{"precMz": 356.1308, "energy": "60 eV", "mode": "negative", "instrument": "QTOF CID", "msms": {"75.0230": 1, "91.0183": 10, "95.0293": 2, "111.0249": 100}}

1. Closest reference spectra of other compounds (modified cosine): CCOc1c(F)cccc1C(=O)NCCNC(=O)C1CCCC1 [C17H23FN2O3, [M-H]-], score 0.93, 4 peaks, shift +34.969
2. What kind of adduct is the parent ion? [M-H]-
3. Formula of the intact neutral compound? C20H20FNO4
4. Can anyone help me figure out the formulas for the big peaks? 111.0249 C6H4FO-; 91.0183 C6H3O-
5. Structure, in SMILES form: O=C(O)C1CCCCN1C(=O)c1cccc(COc2cccc(F)c2)c1
